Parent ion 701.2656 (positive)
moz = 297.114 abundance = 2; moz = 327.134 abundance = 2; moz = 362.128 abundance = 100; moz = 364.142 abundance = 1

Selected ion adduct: [2M+Na]+. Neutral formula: C19H18FN3O2. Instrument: Bruker timsTOF Pro 2. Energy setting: 20 eV. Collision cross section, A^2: 256.9.
